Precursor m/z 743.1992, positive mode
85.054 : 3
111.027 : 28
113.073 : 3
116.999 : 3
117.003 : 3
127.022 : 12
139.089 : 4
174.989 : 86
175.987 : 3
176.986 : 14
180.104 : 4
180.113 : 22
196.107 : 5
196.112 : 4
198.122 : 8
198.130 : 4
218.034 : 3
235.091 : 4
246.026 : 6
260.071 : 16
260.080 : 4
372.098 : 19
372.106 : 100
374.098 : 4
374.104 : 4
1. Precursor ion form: [2M+H]+
2. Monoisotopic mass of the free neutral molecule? 371.0973
3. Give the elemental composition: C15H21N3O4S2
4. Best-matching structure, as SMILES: Cc1cc(S(=O)(=O)N2CCOC(c3nnc(C(C)C)o3)C2)c(C)s1
5. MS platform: Bruker timsTOF Pro 2
6. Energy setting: 60 eV
7. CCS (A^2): 262.1
